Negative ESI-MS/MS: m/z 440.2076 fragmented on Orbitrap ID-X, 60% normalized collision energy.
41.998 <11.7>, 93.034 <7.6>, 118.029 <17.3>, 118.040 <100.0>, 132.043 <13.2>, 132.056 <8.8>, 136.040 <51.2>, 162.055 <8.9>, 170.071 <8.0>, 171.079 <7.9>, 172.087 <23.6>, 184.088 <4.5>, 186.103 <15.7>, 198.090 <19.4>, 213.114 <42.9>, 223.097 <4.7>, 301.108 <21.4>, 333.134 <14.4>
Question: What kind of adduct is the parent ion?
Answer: [M-H]-
Question: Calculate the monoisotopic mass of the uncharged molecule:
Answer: 441.2165
Question: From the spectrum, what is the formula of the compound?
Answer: C26H27N5O2
Question: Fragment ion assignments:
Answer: 301.108 C18H13N4O-; 213.114 C12H13N4-; 172.087 C10H10N3-; 136.040 C7H6NO2-; 118.040 C6H4N3-
Question: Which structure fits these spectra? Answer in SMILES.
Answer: COc1ccccc1C(=O)N1CCCC2(C1)Nc1cccnc1N=C2NCc1ccccc1
